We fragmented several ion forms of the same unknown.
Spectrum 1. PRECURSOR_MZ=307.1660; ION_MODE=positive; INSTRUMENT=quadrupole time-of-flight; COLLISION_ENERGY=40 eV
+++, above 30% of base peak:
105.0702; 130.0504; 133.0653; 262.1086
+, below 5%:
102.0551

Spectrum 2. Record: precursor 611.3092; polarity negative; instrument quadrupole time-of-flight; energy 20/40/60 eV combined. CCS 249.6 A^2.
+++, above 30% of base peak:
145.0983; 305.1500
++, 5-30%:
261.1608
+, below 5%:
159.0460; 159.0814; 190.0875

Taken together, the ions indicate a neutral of 306.1587 from 307.1660 as [M+H]+, 306.1582 from 611.3092 as [2M-H]-.
Q: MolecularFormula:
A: C16H22N2O4
Q: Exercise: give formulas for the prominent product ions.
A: from the [2M-H]- precursor, 305.1500 C16H21N2O4-; 261.1608 C15H21N2O2-; 145.0983 C6H13N2O2-
Q: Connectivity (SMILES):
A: CN(C)CCN(CC(=O)O)C(=O)C1CCOc2ccccc21
